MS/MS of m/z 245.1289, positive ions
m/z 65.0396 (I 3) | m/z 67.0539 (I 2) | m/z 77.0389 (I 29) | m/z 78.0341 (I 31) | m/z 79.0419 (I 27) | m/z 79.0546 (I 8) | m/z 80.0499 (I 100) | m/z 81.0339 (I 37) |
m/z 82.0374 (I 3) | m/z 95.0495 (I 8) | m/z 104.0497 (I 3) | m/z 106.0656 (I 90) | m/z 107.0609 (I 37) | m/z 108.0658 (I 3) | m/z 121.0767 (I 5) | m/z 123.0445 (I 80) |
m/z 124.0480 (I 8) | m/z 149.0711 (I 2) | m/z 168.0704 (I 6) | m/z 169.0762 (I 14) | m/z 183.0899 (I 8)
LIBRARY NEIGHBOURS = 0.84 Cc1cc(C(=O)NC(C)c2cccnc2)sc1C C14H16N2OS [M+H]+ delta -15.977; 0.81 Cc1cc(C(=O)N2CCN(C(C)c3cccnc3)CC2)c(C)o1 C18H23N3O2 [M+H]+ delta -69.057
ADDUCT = [M+H]+
NEUTRAL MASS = 244.1212
CANDIDATE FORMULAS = C7H16N8S (-1.0 ppm), C14H16N2O2 (+1.8 ppm), C9H19F3N2S (-2.0 ppm), C11H20ClF3 (+4.3 ppm), C9H17ClN6 (+5.3 ppm); 12 CHNOPSFCl formulas within 10 ppm
FORMULA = C14H16N2O2
FRAGMENTS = 123.0445 C7H7O2+; 107.0609 C6H7N2+; 106.0656 C7H8N+; 81.0339 C5H5O+; 80.0499 C5H6N+
SMILES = Cc1cc(C(=O)NC(C)c2cccnc2)c(C)o1
NAME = 2,5-dimethyl-N-[1-(pyridin-3-yl)ethyl]furan-3-carboxamide
INSTRUMENT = Bruker timsTOF Pro 2
COLLISION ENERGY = 60 eV
CCS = 163.6
